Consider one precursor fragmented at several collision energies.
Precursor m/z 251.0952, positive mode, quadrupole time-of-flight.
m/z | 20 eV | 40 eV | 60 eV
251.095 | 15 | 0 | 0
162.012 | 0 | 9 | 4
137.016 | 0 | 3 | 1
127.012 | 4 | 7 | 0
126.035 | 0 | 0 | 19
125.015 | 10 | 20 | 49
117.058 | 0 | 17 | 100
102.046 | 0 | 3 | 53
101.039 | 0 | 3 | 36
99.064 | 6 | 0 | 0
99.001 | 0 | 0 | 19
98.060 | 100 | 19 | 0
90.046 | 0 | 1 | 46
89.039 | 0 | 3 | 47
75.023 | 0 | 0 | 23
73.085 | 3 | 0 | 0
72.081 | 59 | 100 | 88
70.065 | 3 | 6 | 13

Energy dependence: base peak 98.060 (C5H8NO+) at low CE -> 117.058 (C8H7N+) at high CE.
1. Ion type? [M+H-CH3OH]+
2. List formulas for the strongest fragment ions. 125.015 C7H6Cl+, 117.058 C8H7N+, 102.046 C8H6+, 101.039 C8H5+, 98.060 C5H8NO+, 90.046 C7H6+, 89.039 C7H5+, 75.023 C6H3+
3. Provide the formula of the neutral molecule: C14H19ClN2O2
4. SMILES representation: COC(CNC(=O)N(C)C1CC1)c1ccc(Cl)cc1
